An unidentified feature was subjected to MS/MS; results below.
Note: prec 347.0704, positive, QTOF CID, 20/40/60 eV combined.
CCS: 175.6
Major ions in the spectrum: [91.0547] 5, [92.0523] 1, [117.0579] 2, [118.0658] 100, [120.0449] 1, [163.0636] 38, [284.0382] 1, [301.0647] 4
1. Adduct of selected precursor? [M+H]+
2. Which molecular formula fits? C16H14N2O5S
3. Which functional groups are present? carboxylic acid, amide, aniline nitrogen, sulfonamide, benzene ring
4. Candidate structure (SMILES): NC(=O)c1cccc(S(=O)(=O)N2c3ccccc3CC2C(=O)O)c1
